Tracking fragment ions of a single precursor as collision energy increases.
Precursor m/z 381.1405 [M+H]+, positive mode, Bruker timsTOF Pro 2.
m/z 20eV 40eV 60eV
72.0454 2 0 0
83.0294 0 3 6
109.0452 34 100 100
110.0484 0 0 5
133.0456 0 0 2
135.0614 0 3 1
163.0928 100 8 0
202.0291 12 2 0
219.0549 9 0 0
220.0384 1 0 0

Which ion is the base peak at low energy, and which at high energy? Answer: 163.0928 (C11H12F+) and 109.0452 (C7H6F+), respectively.
{"fragments": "163.0928 C11H12F+, 109.0452 C7H6F+", "formula": "C17H21FN4O3S", "smiles": "NS(=O)(=O)c1cnn(CCC(=O)NC(c2ccc(F)cc2)C2CCC2)c1"}
